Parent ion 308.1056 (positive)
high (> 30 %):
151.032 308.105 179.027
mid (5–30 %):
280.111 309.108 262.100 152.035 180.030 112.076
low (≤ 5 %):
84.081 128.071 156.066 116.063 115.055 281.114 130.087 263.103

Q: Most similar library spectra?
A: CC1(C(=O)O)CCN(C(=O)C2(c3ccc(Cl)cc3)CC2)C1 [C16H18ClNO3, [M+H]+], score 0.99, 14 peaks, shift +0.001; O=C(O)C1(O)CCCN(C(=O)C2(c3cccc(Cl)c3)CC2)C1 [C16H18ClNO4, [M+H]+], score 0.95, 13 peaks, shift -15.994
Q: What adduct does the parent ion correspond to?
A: [M+H]+
Q: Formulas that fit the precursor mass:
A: C11H21ClF3NOS (-0.4 ppm), C8H20Cl2FN5O2 (+1.7 ppm), C12H19F2N3S2 (-1.7 ppm), C16H18ClNO3 (+2.6 ppm), C9H12F3N7O2 (-6.9 ppm); 46 CHNOPSFCl formulas within 10 ppm
Q: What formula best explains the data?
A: C16H18ClNO3
Q: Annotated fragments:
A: 280.111 C15H19ClNO2+, 262.100 C15H17ClNO+, 179.027 C10H8ClO+, 151.032 C9H8Cl+, 112.076 C6H10NO+
Q: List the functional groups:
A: carboxylic acid; amide; benzene ring; pyrrolidine; aryl chloride
Q: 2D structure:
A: CC1(C(=O)O)CCN(C(=O)C2(c3cccc(Cl)c3)CC2)C1
Q: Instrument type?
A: Bruker timsTOF Pro 2
Q: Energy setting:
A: 20 eV
Q: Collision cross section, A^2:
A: 169.8
